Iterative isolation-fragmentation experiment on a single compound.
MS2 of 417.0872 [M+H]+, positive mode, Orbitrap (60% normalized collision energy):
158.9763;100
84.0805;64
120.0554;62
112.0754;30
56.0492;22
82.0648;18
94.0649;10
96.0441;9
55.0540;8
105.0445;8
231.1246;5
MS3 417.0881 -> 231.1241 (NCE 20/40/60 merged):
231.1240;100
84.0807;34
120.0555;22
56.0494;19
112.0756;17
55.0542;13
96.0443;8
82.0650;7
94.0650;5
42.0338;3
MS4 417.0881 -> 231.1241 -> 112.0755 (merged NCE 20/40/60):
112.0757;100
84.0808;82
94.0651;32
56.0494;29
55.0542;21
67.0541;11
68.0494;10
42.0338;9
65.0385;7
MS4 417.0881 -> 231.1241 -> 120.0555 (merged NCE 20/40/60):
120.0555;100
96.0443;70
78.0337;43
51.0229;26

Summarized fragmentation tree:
C20H19Cl2N4O2+ -(C8H4Cl2O)-> C12H15N4O+ -(C6H5N3)-> C6H10NO+
C20H19Cl2N4O2+ -(C8H4Cl2O)-> C12H15N4O+ -(C6H9NO)-> C6H6N3+
Elemental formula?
C20H18Cl2N4O2
Propose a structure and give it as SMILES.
O=C(Cc1ccc(Cl)c(Cl)c1)N1CCC(c2nc(-c3ccccn3)no2)CC1
